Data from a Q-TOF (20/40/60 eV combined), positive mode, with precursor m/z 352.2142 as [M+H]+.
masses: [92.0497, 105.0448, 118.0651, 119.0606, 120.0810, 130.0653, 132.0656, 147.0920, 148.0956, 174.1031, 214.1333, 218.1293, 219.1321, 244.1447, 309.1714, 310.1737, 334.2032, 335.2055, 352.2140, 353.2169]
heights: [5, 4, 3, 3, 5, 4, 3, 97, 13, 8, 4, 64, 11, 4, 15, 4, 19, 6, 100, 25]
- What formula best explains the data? C20H25N5O
- Deduced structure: O=C(c1cc(N2CCCC2)ccn1)N1CCN(Cc2ccncc2)CC1
